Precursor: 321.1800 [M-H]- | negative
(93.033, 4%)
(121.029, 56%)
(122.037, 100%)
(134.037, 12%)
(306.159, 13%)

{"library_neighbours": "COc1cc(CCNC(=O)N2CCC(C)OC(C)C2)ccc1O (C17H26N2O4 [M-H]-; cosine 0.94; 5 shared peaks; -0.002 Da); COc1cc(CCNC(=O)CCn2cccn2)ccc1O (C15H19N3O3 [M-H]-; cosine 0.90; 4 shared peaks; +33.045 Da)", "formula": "C17H26N2O4", "fragments": "306.159 C16H22N2O4-; 134.037 C8H6O2-; 122.037 C7H6O2-; 121.029 C7H5O2-; 93.033 C6H5O-", "rdbe": "6", "smiles": "COc1cc(CCNC(=O)N2CCCC(OC)CC2)ccc1O", "instrument": "Bruker timsTOF Pro 2", "collision_energy": "40 eV", "ccs": "175.3"}
